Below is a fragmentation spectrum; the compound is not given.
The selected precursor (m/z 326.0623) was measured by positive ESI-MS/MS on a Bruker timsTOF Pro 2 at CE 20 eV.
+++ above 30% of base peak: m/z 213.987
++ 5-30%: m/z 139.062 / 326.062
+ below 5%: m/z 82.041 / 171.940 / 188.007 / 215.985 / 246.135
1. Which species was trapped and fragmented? [M+H]+
2. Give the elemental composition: C12H16BrN5O
3. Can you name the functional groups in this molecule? amide; aryl bromide
4. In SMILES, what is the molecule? CC(C)n1cc(Br)cc1C(=O)N(C)Cc1nnc[nH]1
5. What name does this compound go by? 4-bromo-N-methyl-1-(propan-2-yl)-N-[(4H-1,2,4-triazol-3-yl)methyl]-1H-pyrrole-2-carboxamide
